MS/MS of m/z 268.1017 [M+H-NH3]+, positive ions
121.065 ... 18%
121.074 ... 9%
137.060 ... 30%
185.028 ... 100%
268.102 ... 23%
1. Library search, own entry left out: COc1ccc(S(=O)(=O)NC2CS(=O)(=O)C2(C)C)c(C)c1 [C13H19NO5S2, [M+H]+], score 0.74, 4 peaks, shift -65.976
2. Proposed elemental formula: C13H20N2O3S
3. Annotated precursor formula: C13H18NO3S+
4. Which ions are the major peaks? 185.028 C8H9O3S+, 121.065 C8H9O+
5. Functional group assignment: methoxy, primary amine, sulfonamide, benzene ring, pyrrolidine
6. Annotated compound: 1-[1-(4-methoxy-2-methylbenzenesulfonyl)pyrrolidin-2-yl]methanamine
7. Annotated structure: COc1ccc(S(=O)(=O)N2CCCC2CN)c(C)c1
8. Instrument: Bruker timsTOF Pro 2
9. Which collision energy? 20 eV
10. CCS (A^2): 154.0
